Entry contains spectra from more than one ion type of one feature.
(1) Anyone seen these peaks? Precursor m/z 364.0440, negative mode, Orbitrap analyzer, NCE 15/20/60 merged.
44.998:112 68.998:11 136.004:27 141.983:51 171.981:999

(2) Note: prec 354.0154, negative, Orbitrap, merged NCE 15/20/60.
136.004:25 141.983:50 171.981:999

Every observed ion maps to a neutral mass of 319.0458 from 364.0440 as [M+HCOO]-; 319.0460 from 354.0154 as [M+Cl]-.
FORMULA	C12H14ClNO7
FRAGMENTS	from the [M+Cl]- precursor, 171.981 C6H3ClNO3-
SMILES	Clc1cc([N+](=O)[O-])ccc1OC1OC(C)C(O)C(O)C1O
